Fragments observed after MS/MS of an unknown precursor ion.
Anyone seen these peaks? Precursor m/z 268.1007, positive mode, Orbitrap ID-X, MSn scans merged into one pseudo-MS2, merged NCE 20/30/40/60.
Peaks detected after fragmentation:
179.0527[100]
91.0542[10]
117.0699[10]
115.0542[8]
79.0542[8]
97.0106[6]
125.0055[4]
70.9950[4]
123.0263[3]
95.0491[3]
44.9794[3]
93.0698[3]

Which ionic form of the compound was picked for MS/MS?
[M+H]+
Write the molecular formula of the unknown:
C13H17NO3S
Please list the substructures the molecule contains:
carboxylic acid, amide, thiophene
What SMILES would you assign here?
OC(=O)CCNC(=O)c1cc2c(s1)CCCCC2
